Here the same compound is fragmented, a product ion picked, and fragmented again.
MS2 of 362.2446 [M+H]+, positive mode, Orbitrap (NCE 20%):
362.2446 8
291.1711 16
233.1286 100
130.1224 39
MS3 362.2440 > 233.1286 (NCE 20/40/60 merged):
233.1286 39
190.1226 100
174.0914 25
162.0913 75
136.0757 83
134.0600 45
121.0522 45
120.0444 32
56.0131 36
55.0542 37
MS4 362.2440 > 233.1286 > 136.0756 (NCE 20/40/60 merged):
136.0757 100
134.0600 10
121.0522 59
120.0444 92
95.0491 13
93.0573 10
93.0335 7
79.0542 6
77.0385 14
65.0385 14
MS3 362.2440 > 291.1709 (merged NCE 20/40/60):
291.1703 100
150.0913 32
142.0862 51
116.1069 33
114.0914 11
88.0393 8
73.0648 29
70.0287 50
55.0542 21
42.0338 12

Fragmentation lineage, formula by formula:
C20H32N3O3+ -(C7H15NO)-> C13H17N2O2+ -(C5H7NO)-> C8H10NO+
C20H32N3O3+ -(C4H9N)-> C16H23N2O3+
Formula	C20H31N3O3
Smiles	C1CCN(C(=O)NC2CCN(c3ccccc3OC)CC2)C1CC(C)O
